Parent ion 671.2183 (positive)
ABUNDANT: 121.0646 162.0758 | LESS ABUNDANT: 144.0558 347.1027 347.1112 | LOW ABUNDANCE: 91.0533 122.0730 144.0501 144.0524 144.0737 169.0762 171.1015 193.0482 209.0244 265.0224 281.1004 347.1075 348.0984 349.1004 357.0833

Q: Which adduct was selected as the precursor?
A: [2M+Na]+
Q: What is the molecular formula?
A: C15H20N2O4S
Q: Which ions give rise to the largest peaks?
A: 209.0244 C8H10NaO3S+, 121.0646 C8H9O+, 91.0533 C7H7+
Q: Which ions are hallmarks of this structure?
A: 91.0533 = benzyl/tropylium
Q: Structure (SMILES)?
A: CCCc1noc(C(C)S(=O)(=O)Cc2cccc(OC)c2)n1
Q: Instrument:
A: Bruker timsTOF Pro 2
Q: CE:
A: 60 eV
Q: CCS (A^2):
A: 239.0
